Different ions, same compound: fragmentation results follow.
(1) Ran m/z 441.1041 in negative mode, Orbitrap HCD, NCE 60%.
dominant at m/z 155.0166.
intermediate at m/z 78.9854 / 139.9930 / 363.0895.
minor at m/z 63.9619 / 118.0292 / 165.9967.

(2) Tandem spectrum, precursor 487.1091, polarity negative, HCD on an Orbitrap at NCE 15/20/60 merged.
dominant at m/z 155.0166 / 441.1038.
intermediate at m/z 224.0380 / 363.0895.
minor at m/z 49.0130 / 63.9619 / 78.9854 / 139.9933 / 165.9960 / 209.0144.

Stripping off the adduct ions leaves 442.1114 from 441.1041 as [M-H]-, 442.1109 from 487.1091 as [M+HCOO]-.
1. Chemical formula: C21H19FN4O4S
2. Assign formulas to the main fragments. from the [M-H]- precursor, 155.0166 C7H7O2S-, 78.9854 CH3O2S-, 63.9619 O2S-
3. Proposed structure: CC1(c2ccc(S(C)(=O)=O)cc2)NC(=O)N(Cc2ccn(-c3ccccc3F)n2)C1=O
